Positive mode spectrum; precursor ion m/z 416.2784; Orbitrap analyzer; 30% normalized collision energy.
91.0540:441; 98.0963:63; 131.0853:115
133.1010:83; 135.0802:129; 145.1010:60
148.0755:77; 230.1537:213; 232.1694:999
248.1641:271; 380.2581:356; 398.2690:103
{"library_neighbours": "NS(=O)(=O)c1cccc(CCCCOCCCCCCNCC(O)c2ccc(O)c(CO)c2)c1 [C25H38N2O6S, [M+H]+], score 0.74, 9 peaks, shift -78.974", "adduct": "[M+H]+", "candidate_formulas": "C15H39Cl2N9 (+1.4 ppm), C23H39F2NOS (-2.2 ppm), C25H37NO4 (-2.7 ppm), C20H40F3NO2S (-5.0 ppm); 18 CHNOPSFCl formulas within 5 ppm", "formula": "C25H37NO4", "diagnostic_ions": "91.0540 = benzyl/tropylium", "class": "Benzyl alcohols", "groups": "phenol, alcohol, secondary amine, benzene ring", "smiles": "OCc1cc(C(O)CNCCCCCCOCCCCc2ccccc2)ccc1O", "name": "salmeterol"}
